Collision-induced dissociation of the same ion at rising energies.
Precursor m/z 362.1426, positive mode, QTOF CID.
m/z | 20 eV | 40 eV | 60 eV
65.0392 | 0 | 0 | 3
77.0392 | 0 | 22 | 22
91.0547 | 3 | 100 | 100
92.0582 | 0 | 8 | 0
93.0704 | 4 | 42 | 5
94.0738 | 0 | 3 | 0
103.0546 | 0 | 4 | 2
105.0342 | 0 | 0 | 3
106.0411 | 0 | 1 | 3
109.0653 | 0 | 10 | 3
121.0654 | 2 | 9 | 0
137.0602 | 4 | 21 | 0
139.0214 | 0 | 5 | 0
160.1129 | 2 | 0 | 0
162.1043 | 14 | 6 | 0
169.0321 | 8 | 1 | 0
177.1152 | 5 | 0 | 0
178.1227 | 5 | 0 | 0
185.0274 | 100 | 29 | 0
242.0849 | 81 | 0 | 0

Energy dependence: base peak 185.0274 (C8H9O3S+) at low CE -> 91.0547 (C7H7+) at high CE.
Question: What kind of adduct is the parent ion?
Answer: [M+H]+
Question: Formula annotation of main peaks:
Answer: 242.0849 C11H16NO3S+; 185.0274 C8H9O3S+; 162.1043 C11H14O+; 93.0704 C7H9+; 91.0547 C7H7+; 77.0392 C6H5+
Question: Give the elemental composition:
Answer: C19H23NO4S
Question: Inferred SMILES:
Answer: COc1ccc(C)cc1S(=O)(=O)N1CC(C)OCC1c1ccccc1
